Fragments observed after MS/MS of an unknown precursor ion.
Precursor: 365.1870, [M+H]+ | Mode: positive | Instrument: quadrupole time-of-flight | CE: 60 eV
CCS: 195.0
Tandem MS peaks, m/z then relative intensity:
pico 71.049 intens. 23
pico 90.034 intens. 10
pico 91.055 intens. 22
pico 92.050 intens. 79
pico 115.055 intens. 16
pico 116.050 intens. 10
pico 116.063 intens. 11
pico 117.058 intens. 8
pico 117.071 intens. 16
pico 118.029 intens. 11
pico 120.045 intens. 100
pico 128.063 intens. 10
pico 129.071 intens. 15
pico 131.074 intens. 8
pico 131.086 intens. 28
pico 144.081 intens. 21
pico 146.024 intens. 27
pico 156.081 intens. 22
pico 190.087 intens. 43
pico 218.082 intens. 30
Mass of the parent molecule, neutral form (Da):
364.1787
What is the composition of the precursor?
C22H25N2O3+
Which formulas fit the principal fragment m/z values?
190.087 C11H12NO2+, 120.045 C7H6NO+, 92.050 C6H6N+
What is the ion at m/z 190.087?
C11H12NO2+
What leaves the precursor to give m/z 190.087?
C11H13NO
Can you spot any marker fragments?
91.055 = benzyl/tropylium
Give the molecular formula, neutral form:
C22H24N2O3
Hydrogen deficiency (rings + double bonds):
12
What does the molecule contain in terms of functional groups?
amide, benzene ring
Identify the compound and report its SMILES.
Cc1cccc2c1CCN(C(=O)c1cccc(NC(=O)C3CCCO3)c1)C2
